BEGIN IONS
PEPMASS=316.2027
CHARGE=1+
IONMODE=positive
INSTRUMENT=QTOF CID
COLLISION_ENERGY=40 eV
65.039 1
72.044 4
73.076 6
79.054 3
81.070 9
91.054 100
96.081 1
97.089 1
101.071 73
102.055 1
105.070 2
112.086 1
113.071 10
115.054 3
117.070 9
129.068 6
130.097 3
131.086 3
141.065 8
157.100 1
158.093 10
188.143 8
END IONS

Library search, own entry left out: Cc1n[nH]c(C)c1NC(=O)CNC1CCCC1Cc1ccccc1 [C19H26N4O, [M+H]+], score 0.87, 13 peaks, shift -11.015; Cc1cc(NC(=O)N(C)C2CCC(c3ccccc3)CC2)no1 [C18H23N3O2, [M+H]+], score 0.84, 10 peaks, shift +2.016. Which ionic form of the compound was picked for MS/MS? [M+H]+. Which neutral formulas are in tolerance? C10H27ClFN7O (+1.5 ppm), C9H27FN7O2P (+2.0 ppm), C18H25N3O2 (+2.4 ppm); 18 CHNOPSFCl formulas within 10 ppm. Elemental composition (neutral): C18H25N3O2. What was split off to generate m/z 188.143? C5H8N2O2. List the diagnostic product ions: 91.054 = benzyl/tropylium. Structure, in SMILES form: O=C1CN(C(=O)CNC2CCCC2Cc2ccccc2)CCN1. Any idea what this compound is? 4-{2-[(2-benzylcyclopentyl)amino]acetyl}piperazin-2-one.
